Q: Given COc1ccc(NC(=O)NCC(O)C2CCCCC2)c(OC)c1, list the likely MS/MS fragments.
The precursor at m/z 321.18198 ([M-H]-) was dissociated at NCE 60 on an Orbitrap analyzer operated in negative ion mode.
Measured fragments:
major: 41.99826 [CNO-]	122.02482. moderate: 137.04852 [C7H7NO2-]	140.02725.
